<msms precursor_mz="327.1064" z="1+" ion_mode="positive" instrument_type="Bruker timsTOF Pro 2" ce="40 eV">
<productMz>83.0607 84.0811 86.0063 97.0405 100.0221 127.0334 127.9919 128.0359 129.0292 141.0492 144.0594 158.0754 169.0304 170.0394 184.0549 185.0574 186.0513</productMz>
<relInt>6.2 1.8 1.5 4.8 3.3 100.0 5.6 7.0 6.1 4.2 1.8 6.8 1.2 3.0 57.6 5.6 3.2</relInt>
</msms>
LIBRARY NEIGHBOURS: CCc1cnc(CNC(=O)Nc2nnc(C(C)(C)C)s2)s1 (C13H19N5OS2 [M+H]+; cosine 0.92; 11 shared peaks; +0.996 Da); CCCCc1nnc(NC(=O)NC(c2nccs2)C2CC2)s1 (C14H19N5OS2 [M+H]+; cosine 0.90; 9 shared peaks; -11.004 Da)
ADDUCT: [M+H]+
CANDIDATE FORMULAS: C12H18N6OS2 (+2.4 ppm), C14H16F2N4OS (-6.6 ppm), C14H19ClN4OS (+7.1 ppm), C16H16F2O5 (+7.8 ppm), C8H16ClFN8O3 (-8.2 ppm); 68 CHNOPSFCl formulas within 10 ppm
FORMULA: C12H18N6OS2
PRECURSOR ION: C12H19N6OS2+
GROUPS: urea; thiazole
SMILES: CNc1nc(CNC(=O)Nc2nnc(C(C)(C)C)s2)cs1
NAME: 1-(5-tert-butyl-1,3,4-thiadiazol-2-yl)-3-{[2-(methylamino)-1,3-thiazol-4-yl]methyl}urea
